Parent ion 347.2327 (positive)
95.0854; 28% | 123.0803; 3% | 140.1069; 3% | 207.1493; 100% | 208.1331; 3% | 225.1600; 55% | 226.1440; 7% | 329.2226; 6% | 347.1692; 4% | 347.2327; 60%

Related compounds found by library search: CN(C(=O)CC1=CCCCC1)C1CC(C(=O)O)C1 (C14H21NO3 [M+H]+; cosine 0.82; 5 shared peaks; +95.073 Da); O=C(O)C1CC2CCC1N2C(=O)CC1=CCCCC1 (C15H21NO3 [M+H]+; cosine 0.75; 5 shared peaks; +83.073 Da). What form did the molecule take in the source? [M+H]+. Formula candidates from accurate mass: C20H30N2O3 (-0.6 ppm), C13H30N8OS (-2.6 ppm), C15H30F4N2O2 (+3.1 ppm), C13H27FN8O2 (+3.8 ppm), C17H31FN2O4 (-3.9 ppm); 10 CHNOPSFCl formulas within 5 ppm. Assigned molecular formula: C20H30N2O3. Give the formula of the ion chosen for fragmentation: C20H31N2O3+. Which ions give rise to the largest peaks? 329.2226 C20H29N2O2+; 225.1600 C12H21N2O2+; 207.1493 C12H19N2O+; 123.0803 C8H11O+; 95.0854 C7H11+. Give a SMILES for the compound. O=C(NC1COCC1NC(=O)C1CCC=CCC1)C1CCC=CCC1. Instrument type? Orbitrap ID-X. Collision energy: NCE 20.
